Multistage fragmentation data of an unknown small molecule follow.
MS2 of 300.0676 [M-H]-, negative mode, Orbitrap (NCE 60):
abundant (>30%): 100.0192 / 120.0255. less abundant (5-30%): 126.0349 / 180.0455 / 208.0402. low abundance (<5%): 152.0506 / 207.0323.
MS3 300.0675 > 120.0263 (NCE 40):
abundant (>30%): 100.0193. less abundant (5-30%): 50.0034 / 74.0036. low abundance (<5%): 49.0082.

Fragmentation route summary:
C16H11FNO4- -(C9H8O4)-> C7H3FN-
Formula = C16H12FNO4
Smiles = c1(F)cc(C#N)ccc1Oc1ccc(OC(C)C(=O)O)cc1
Name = Cyhalofop
